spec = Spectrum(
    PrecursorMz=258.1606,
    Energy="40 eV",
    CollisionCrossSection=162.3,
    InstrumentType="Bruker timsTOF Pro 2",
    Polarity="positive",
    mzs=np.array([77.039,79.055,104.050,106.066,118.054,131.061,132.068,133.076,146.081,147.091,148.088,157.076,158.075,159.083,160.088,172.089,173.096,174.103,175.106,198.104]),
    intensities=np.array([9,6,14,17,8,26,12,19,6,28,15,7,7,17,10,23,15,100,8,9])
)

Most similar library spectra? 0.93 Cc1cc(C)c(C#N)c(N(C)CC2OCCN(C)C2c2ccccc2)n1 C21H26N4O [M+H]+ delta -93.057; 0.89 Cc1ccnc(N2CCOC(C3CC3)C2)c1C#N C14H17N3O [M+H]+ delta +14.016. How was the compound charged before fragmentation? [M+H]+. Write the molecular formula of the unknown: C15H19N3O. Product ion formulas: 174.103 C10H12N3+, 147.091 C9H11N2+, 131.061 C8H7N2+. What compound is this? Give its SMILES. C1CC1C1CN(c2nc(C)cc(C)c2C#N)CCO1.
